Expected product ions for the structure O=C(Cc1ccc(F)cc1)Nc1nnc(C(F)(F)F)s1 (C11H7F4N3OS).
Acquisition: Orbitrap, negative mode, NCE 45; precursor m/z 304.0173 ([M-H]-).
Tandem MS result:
[57.9755, 75%]
[72.9864, 4%]
[109.0019, 8%]
[112.9679, 3%]
[135.0253, 2%] [C8H4FO-]
[167.9849, 100%] [C3HF3N3S-]
[177.0471, 22%]
[304.0181, 3%] [C11H6F4N3OS-]
